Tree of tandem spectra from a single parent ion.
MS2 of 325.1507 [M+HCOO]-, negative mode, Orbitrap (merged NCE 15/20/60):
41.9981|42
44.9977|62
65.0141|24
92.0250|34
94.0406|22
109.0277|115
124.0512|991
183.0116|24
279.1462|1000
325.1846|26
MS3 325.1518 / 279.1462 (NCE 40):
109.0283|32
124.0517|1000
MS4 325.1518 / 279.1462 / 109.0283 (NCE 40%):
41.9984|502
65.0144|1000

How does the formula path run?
C14H21N4O5-, minus CH2O2 gives C13H19N4O3-, minus C9H16NO2 gives C4H3N3O-
Question: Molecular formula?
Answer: C13H20N4O3
Question: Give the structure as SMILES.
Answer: COc1nccc(NC(=O)NC2CCOC(C)(C)C2)n1
